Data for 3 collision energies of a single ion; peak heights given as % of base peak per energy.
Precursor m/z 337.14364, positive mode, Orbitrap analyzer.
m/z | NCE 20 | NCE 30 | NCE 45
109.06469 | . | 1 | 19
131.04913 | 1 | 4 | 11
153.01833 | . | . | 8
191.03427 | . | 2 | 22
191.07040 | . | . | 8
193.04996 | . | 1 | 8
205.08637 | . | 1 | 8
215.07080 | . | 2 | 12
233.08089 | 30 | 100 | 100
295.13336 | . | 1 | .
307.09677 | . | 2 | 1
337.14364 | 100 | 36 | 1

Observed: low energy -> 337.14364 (C21H21O4+) base peak; high energy -> 233.08089 (C13H13O4+) base peak.
ADDUCT	[M+H]+
FRAGMENTS	233.08089 C13H13O4+, 215.07080 C13H11O3+, 191.03427 C10H7O4+, 131.04913 C9H7O+, 109.06469 C7H9O+
FORMULA	C21H20O4
SMILES	COc1cc2c(c3c1C(=O)CC(c1ccccc1)O3)C1C(O2)C1(C)C
